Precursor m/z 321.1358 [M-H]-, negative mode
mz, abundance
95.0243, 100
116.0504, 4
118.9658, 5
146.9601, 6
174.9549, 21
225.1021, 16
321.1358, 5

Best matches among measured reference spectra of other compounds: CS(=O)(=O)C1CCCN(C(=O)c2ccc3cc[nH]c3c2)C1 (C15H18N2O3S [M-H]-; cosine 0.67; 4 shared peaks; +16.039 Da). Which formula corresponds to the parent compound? C18H18N4O2. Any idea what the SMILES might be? O=C(c1cc2ccccc2[nH]1)N1CCCC(Oc2cnccn2)C1. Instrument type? Orbitrap ID-X. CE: stepped or merged NCE 15/20/60.
